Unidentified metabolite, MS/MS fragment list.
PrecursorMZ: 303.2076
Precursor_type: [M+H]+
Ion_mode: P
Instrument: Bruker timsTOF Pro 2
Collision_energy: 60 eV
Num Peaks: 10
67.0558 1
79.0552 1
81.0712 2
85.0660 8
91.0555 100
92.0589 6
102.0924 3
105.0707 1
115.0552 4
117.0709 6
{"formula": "C18H26N2O2", "groups": "urea, benzene ring", "smiles": "O=C(NC1CCOCC1)NC1(Cc2ccccc2)CCCC1"}
